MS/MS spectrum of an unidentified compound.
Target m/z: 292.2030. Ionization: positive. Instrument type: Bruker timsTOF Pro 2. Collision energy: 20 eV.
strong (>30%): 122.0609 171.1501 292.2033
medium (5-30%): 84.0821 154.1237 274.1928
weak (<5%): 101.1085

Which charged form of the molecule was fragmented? [M+H]+
Q: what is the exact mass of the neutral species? 291.1947
Interpreted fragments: 274.1928 C16H24N3O+; 171.1501 C9H19N2O+; 154.1237 C9H16NO+; 122.0609 C7H8NO+; 84.0821 C5H10N+
Q: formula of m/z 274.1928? C16H24N3O+
Formula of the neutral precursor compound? C16H25N3O2
Q: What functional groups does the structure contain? amide; phenol; secondary amine; pyridine; piperidine
Name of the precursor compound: 1-(4-{[(3-hydroxy-6-methylpyridin-2-yl)methyl]amino}piperidin-1-yl)-2-methylpropan-1-one
Enter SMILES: Cc1ccc(O)c(CNC2CCN(C(=O)C(C)C)CC2)n1
